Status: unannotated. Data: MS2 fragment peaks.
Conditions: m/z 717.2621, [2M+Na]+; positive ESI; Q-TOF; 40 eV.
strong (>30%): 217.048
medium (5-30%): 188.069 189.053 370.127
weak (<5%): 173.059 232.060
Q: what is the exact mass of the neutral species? 347.1369. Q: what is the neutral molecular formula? C18H21NO6. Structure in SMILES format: CCc1cc(C)c(C(=O)NC(C(=O)O)c2ccc(OC)cc2OC)o1.
